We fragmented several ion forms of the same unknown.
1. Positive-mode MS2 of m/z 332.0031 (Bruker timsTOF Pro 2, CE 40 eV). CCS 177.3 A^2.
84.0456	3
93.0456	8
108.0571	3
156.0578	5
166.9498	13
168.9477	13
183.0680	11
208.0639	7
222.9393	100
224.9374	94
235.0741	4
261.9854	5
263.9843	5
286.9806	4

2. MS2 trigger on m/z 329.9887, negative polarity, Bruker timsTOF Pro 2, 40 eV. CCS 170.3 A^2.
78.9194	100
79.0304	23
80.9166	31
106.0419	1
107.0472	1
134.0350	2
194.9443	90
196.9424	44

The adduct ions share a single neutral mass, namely 330.9958 from 332.0031 as [M+H]+, 330.9960 from 329.9887 as [M-H]-.
Assigned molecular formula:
C14H10BrN3O2
Peak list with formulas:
from the [M-H]- precursor, 194.9443 C8H4BrO-, 79.0304 C4H3N2-, 78.9194 Br-
Can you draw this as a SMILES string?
O=C(NCc1cncnc1)c1cc2cc(Br)ccc2o1
Name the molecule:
5-bromo-N-[(pyrimidin-5-yl)methyl]-1-benzofuran-2-carboxamide
